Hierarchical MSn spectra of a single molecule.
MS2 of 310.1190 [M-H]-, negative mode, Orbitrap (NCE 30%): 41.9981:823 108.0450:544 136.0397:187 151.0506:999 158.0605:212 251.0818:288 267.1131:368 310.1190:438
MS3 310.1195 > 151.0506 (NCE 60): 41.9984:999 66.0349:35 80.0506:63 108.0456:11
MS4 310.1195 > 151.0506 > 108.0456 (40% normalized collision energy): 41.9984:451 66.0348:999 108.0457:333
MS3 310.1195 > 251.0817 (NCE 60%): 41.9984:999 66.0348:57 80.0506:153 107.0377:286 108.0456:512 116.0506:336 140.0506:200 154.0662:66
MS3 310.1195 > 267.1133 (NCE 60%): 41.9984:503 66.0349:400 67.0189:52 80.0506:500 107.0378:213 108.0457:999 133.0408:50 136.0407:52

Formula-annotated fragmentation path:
C17H16N3O3- -(C10H9NO)-> C7H7N2O2- -(CHNO)-> C6H6NO-
C17H16N3O3- -(C2H5NO)-> C15H11N2O2-
C17H16N3O3- -(CHNO)-> C16H15N2O2-
formula	C17H17N3O3
smiles	Cc1cc(C(=O)N2Cc3ccccc3CC2C(N)=O)cc(=O)[nH]1
name	(3S)-2-(2-hydroxy-6-methylpyridine-4-carbonyl)-1,2,3,4-tetrahydroisoquinoline-3-carboxamide
